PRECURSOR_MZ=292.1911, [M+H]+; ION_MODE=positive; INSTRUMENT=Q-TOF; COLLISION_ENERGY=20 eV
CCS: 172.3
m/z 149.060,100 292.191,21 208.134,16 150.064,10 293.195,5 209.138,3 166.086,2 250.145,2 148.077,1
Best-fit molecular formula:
C17H25NO3
2D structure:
COCc1ccc(C(=O)N(C(C)C)C2CCOCC2)cc1
